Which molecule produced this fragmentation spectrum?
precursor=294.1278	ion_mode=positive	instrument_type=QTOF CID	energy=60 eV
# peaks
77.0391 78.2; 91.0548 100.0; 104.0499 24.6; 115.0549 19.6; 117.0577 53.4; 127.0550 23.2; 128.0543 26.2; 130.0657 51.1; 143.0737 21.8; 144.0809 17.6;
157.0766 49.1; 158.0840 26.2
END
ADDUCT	[M+H]+
NEUTRAL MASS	293.1198
DIAGNOSTIC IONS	77.0391 = phenyl
FORMULA	C14H19N3O2S
GROUPS	sulfonamide; benzene ring; pyrazole
SMILES	CCCS(=O)(=O)NCCc1ccn(-c2ccccc2)n1
